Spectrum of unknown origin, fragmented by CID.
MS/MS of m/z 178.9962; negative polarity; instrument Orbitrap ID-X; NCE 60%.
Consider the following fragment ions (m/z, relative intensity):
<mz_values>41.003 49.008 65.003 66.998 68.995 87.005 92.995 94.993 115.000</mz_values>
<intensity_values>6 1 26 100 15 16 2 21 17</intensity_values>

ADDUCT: [M-H]-
FORMULA: C6H3F3O3
GROUPS: carboxylic acid, furan, trifluoromethyl
SMILES: C(=O)(O)c1ccc(C(F)(F)F)o1
